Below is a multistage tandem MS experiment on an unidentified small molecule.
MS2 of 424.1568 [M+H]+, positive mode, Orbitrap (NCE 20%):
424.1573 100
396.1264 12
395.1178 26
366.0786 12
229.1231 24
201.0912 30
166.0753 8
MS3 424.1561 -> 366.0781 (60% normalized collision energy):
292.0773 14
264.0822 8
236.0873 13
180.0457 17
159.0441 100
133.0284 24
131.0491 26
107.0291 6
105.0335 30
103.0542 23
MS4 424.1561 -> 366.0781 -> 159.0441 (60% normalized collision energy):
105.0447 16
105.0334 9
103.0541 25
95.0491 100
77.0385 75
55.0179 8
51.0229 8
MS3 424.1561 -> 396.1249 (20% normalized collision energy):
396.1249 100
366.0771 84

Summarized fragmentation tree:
C24H23FNO5+ -(C4H10)-> C20H13FNO5+
C24H23FNO5+ -(C2H4)-> C22H19FNO5+
formula	C24H22FNO5
smiles	CCOc1c2c(c(OCC)c3ccccc13)C(=O)N(c1ccc(CC(=O)O)c(F)c1)C2
